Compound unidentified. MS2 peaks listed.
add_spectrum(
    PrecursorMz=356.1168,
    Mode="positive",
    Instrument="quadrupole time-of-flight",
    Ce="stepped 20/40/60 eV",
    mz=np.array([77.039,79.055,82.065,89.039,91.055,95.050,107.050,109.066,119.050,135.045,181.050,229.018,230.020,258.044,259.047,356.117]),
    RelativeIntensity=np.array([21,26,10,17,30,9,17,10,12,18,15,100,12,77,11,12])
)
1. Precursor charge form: [M+H]+
2. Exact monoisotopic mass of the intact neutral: 355.1090
3. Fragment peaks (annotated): 258.044 C10H12NO5S+, 229.018 C9H9O5S+, 91.055 C7H7+, 79.055 C6H7+, 77.039 C6H5+
4. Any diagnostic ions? 107.050 = hydroxybenzyl; 91.055 = benzyl/tropylium; 77.039 = phenyl
5. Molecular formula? C16H21NO6S
6. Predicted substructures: carboxylic acid, methoxy, sulfonamide, benzene ring, piperidine
7. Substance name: 2-(4-methoxy-3-{1-oxa-7-azaspiro[3.5]nonane-7-sulfonyl}phenyl)acetic acid
8. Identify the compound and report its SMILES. c1(CC(=O)O)ccc(OC)c(S(=O)(=O)N2CCC3(CCO3)CC2)c1
